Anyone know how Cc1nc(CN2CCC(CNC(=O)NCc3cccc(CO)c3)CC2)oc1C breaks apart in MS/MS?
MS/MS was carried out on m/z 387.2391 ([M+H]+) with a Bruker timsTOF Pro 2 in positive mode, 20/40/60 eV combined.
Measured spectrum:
INTERMEDIATE, 5-30%: 110.097, 121.065, 141.102, 290.186, 387.239. DOMINANT, 30-100%: 110.060, 153.102, 250.156.
